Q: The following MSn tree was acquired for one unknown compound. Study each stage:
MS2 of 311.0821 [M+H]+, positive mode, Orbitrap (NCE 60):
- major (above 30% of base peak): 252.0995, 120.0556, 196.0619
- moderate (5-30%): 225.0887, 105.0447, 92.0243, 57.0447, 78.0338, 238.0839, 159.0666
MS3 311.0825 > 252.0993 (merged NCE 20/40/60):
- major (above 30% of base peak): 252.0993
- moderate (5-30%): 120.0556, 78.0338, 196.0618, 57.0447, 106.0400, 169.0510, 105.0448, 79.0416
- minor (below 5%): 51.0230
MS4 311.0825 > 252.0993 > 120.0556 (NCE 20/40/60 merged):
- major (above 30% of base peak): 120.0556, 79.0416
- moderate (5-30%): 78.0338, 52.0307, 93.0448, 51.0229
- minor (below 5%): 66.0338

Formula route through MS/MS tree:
C13H11N8S+ -(CHNS)-> C12H10N7+
FORMULA	C13H10N8S
SMILES	Cn1c(Sc2ncc(C#N)c(N)n2)nnc1-c1ccncc1
